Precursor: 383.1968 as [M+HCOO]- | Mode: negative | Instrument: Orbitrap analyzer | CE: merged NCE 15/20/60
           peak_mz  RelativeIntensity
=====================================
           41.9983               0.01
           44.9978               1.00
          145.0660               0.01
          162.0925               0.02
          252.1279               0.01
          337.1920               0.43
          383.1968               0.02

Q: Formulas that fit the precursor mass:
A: C16H27ClN6 (+0.1 ppm), C21H26N2O2 (-2.5 ppm), C14H31FN4S2 (+3.5 ppm), C15H31ClN2O4 (+4.0 ppm); 14 CHNOPSFCl formulas within 5 ppm
Q: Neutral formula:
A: C21H26N2O2
Q: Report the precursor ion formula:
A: C22H27N2O4-
Q: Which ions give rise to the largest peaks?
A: 337.1920 C21H25N2O2-
Q: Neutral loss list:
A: CH2O2 (formic acid from the adduct) to 337.1920
Q: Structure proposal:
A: Cc1ccccc1CCC(=O)NC(c1cccnc1)C1CCOCC1
